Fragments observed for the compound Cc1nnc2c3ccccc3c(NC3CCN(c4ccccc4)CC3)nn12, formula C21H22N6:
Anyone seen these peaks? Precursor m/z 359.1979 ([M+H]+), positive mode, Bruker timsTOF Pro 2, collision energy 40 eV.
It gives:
# big peaks (>30%)
160.113 [C11H14N+], 200.094 [C10H10N5+], 359.199 [C21H23N6+]
# mid-size peaks (5-30%)
104.050 [C7H6N+], 106.066 [C7H8N+], 118.065 [C8H8N+], 132.081 [C9H10N+], 158.097 [C11H12N+], 185.083 [C10H9N4+], 212.093 [C11H10N5+]
# small peaks (<5%)
130.066 [C9H8N+], 131.061, 143.073 [C10H9N+], 145.089 [C10H11N+], 226.109 [C12H12N5+], 240.125 [C13H14N5+]
